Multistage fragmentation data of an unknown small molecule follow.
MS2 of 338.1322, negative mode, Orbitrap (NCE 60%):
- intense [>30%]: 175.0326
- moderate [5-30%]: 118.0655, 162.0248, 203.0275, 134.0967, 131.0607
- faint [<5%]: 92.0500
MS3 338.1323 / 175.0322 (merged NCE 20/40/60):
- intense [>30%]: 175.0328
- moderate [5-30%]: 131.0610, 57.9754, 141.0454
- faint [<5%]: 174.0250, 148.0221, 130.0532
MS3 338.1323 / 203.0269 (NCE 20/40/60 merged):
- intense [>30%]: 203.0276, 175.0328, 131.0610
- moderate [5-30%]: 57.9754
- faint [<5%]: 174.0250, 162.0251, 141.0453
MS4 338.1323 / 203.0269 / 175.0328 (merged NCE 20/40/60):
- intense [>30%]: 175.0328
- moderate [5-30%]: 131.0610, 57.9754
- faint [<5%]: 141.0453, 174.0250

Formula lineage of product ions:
C19H20N3OS-, minus C10H13NO gives C9H7N2S-
C19H20N3OS-, minus C9H13N gives C10H7N2OS-, minus CO gives C9H7N2S-
Adduct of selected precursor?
[M-H]-
Give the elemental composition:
C19H21N3OS
Q: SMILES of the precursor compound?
Cc1cccc2[nH]c(SCC(=O)N(c3ccccc3)C(C)C)nc12
